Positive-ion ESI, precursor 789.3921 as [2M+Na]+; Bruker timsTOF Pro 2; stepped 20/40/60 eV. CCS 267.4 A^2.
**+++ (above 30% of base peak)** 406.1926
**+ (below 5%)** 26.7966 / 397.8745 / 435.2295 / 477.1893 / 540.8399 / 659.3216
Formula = C19H27F2N3O3
Rdbe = 7
